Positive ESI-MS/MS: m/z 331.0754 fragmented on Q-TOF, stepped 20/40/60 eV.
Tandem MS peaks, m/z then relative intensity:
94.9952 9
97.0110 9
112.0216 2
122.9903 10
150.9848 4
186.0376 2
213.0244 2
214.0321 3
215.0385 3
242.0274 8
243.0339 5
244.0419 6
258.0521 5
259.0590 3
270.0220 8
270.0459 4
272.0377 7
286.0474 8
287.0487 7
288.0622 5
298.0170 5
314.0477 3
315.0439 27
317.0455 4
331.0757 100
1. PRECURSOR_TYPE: [M+H]+
2. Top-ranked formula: C16H14N2O4S
3. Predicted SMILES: COc1ccc(-c2nc(-c3cc(C(N)=O)co3)cs2)cc1OC
